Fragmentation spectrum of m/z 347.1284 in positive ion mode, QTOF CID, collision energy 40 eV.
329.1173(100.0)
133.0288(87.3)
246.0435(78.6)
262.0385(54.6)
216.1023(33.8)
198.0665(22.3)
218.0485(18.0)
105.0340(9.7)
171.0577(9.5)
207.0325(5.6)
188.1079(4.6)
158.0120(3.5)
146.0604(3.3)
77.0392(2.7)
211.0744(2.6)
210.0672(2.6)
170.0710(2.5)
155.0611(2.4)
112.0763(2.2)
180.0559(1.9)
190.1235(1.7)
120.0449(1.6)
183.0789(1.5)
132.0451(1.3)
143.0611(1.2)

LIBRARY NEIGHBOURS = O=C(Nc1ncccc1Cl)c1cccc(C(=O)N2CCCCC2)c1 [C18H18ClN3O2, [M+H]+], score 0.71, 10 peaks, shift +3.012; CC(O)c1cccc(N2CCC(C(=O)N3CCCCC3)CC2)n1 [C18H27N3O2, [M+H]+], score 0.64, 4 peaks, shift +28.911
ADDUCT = [M+H]+
FORMULA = C17H19ClN4O2
FRAGMENTS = 329.1173 C17H18ClN4O+, 246.0435 C12H9ClN3O+, 133.0288 C8H5O2+
SMILES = Cn1cc(Cl)c(NC(=O)c2cccc(C(=O)N3CCCCC3)c2)n1
